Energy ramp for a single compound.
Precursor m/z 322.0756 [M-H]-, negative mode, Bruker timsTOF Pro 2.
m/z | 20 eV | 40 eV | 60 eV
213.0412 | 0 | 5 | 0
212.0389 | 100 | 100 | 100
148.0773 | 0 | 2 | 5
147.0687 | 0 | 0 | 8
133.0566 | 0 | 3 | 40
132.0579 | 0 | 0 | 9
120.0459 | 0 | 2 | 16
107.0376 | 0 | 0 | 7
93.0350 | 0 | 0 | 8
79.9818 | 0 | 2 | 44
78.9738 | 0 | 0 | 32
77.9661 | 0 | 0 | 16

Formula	C15H17NO5S
Smiles	CC1Cc2cc(S(=O)(=O)NC3C=CC(C(=O)O)C3)ccc2O1
